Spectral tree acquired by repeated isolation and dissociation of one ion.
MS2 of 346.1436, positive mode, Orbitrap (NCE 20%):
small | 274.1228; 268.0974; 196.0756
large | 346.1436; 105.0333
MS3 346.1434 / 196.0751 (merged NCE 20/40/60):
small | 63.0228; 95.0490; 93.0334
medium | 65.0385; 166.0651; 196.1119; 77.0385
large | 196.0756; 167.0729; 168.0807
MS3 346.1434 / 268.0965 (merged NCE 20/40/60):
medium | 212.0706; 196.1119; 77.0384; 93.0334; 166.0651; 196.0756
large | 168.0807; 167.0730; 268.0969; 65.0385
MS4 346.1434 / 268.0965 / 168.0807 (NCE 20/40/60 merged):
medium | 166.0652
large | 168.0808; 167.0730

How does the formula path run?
C22H20NO3+, minus C9H10O2 gives C13H10NO+
C22H20NO3+, minus C6H6 gives C16H14NO3+, minus C4H4O3 gives C12H10N+
Q: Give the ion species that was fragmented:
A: [M+H]+
Q: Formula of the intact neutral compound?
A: C22H19NO3
Q: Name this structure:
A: ethyl 4-(benzoylanilino)benzoate
Q: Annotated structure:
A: CCOC(=O)c1ccc(N(C(=O)c2ccccc2)c2ccccc2)cc1
